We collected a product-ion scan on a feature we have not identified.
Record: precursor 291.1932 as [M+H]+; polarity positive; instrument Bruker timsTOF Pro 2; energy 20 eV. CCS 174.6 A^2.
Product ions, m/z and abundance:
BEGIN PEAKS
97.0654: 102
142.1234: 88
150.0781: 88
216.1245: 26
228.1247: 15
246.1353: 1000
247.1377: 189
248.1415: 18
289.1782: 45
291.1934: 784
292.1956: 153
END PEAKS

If [M+H]+ is correct, the neutral compound is 291.1932 - 1.0073 = 290.1859 Da.
Entry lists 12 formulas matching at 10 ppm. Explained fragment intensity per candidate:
C14H22N6O +1.4 ppm, 79%
C12H27N4O2P -4.3 ppm, 80%
C13H27ClN4O -4.9 ppm, 79%
Fragment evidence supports C14H22N6O and C12H27N4O2P equally; accepted formula C14H22N6O at +1.4 ppm with RDBE 7.
Fragment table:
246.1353 C12H16N5O+, loss of dimethylamine or ethylamine (C2H7N)
150.0781 C6H8N5+, loss of C8H15NO
142.1234 C8H16NO+, loss of C6H7N5
97.0654 C6H9O+, loss of C8H14N6
Q: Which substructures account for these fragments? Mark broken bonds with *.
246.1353 *C1(CNc2ccc3nnc(C)n3n2)CCOCC1
150.0781 *Nc1ccc2nnc(C)n2n1
142.1234 *CC1(N(C)C)CCOCC1
97.0654 *CC1(*)CCOCC1
Hence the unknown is c1cc(NCC2(N(C)C)CCOCC2)nn2c(C)nnc12, corresponding to C14H22N6O.
